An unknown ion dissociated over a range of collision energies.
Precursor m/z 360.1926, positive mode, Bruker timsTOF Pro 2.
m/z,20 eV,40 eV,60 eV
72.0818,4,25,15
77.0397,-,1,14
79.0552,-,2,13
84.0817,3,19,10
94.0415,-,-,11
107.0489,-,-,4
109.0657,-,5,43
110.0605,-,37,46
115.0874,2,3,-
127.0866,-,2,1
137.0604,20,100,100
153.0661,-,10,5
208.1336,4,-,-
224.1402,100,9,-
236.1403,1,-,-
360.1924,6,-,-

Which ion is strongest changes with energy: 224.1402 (C11H18N3O2+) at the low end, 137.0604 (C8H9O2+) at the high end.
Adduct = [M+H]+
Fragments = 224.1402 C11H18N3O2+; 153.0661 C7H9N2O2+; 137.0604 C8H9O2+; 110.0605 C6H8NO+; 109.0657 C7H9O+; 84.0817 C5H10N+; 79.0552 C6H7+; 77.0397 C6H5+
Formula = C19H25N3O4
Smiles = COc1ccc2c(c1)OC(C)(C)CN(C(=O)NCCc1cc(C)no1)C2
